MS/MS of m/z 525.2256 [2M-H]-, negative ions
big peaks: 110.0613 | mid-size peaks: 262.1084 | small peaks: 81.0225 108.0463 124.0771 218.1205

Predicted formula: C14H17NO4
Which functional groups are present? carboxylic acid; amide; furan
Which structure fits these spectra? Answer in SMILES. Cc1oc(CNC(=O)CC2C=CCC2)cc1C(=O)O
MS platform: Bruker timsTOF Pro 2
Collision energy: 60 eV
Collision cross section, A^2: 229.0
